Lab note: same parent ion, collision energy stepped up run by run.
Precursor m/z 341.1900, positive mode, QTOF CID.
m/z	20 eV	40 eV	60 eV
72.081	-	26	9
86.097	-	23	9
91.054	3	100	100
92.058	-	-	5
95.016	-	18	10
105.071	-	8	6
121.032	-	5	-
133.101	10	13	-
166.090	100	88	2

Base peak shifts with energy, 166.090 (C6H16NO2S+) first, then 91.054 (C7H7+) at the top of the ramp.
adduct: [M+H]+
fragments: 166.090 C6H16NO2S+; 133.101 C10H13+; 95.016 C2H7O2S+; 91.054 C7H7+; 86.097 C5H12N+; 72.081 C4H10N+
formula: C17H28N2O3S
smiles: CCN(C(=O)NC(c1ccccc1)C(C)C)C(C)CS(C)(=O)=O
